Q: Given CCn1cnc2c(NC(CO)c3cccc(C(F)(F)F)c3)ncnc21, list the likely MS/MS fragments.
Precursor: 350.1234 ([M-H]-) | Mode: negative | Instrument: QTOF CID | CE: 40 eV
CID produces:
120.059:4 132.043:10 145.027:83[C7H4F3-] 147.067:4[C7H7N4-] 147.069:14 160.062:10[C7H6N5-] 173.035:4 184.039:3[C9H5F3N-] 225.057:5 292.083:18[C13H9F3N5-] 320.113:100[C15H13F3N5-]
CCS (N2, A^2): 183.3
